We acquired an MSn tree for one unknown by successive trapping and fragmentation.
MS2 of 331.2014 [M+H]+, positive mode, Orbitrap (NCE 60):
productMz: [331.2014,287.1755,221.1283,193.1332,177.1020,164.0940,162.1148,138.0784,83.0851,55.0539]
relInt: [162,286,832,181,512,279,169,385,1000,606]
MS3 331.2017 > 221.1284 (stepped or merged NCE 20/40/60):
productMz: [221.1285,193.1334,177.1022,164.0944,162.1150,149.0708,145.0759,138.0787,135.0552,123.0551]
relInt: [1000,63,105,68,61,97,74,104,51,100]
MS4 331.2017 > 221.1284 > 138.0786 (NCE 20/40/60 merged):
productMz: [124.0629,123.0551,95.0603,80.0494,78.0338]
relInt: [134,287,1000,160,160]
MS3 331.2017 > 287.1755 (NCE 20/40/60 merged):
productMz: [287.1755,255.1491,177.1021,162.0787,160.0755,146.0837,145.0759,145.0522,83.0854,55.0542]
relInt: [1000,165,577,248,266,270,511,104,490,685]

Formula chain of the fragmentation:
C19H27N2O3+ -(C7H10O)-> C12H17N2O2+ -(C5H7O)-> C7H10N2O+
C19H27N2O3+ -(C2H4O)-> C17H23N2O2+
formula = C19H26N2O3
smiles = COc1cc(NC(=O)C2CCCCC2)ccc1N1CCCCC1=O
